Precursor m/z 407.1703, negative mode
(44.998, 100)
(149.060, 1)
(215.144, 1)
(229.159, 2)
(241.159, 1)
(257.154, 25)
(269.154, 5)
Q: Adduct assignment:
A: [M+HCOO]-
Q: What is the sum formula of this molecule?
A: C20H26O6
Q: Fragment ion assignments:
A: 269.154 C18H21O2-; 257.154 C17H21O2-; 44.998 CHO2-
Q: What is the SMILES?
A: C=C1C(=O)C23CC1CC(O)C2C12COC(O)C1C(C)(C)CCC2OC3=O
Q: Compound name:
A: Nodosin
Q: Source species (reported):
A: Isodon sculponeatus, Isodon japonicus, among others
Q: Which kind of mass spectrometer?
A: Orbitrap ID-X
Q: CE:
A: NCE 60%
